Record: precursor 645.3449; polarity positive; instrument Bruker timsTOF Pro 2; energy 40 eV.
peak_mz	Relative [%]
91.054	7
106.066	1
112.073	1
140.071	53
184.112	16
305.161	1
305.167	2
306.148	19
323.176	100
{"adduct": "[2M+H]+", "formula": "C20H22N2O2", "smiles": "CC1CC(C(=O)Nc2ccccc2Cc2ccccc2)CC(=O)N1"}
